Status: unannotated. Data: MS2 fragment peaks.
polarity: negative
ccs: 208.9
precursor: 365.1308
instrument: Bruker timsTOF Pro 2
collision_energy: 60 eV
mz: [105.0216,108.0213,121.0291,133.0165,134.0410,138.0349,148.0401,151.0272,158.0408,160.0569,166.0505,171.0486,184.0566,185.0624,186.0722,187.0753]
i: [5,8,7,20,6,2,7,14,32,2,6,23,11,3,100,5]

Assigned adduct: [M-H]-. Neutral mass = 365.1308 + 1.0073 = 366.1381 Da.
95 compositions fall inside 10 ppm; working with C21H19FN2O3 (+0.3 ppm; RDBE 13).
Can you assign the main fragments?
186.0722 C12H9FN-, loss of C9H9NO3
184.0566 C12H7FN-, loss of C9H11NO3
166.0505 C8H8NO3-, loss of C13H10FN
158.0408 C10H5FN-, loss of C11H13NO3
151.0272 C7H5NO3-, loss of C14H13FN
148.0401 C8H6NO2-, loss of C13H12FNO
133.0165 C7H3NO2-, loss of C14H15FNO
121.0291 C7H5O2-, loss of C14H13FN2O
108.0213 C6H4O2-, loss of C15H14FN2O
Putative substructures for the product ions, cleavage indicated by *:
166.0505 *N(*)C(=O)c1ccc(OC)cc1O
158.0408 *C=C(*)c1c[nH]c2cc(F)ccc12
121.0291 *c1ccc(OC)cc1O
108.0213 *Oc1ccc(*)c(O)c1
All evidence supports C21H19FN2O3 with the connectivity COc1ccc(C(=O)N2CC=C(c3c[nH]c4cc(F)ccc34)CC2)c(O)c1.
